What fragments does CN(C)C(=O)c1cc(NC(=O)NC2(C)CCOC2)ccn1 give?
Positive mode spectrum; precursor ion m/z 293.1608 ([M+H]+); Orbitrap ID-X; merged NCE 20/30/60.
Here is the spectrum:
mass RA label
93.0447 0.03 C5H5N2+
111.0549 1.00 C5H7N2O+
137.0343 0.13
139.0501 0.15
165.0294 0.02
166.0975 0.82 C8H12N3O+
192.0768 0.26 C9H10N3O2+
293.1610 0.33 C14H21N4O3+
